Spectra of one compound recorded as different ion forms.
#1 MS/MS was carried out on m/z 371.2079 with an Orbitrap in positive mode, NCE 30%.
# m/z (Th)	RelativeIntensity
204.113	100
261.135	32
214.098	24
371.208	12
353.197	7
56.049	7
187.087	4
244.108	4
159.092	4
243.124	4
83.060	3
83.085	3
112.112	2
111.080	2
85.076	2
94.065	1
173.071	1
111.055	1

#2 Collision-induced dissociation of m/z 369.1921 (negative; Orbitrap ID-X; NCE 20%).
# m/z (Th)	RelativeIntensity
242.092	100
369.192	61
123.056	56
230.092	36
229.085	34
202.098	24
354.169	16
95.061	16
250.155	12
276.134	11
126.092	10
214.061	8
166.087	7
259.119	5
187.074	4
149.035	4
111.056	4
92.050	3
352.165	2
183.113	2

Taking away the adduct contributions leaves 370.2006 from 371.2079 as [M+H]+; 370.1994 from 369.1921 as [M-H]-.
Neutral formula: C20H26N4O3
Key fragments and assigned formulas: from the [M+H]+ precursor, 353.197 C20H25N4O2+; 261.135 C13H17N4O2+; 214.098 C12H12N3O+; 204.113 C11H14N3O+; 56.049 C3H6N+
Connectivity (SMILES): Cn1c(C)c(NC(=O)CNC(=O)C2CCCCC2)c(=O)n1-c1ccccc1
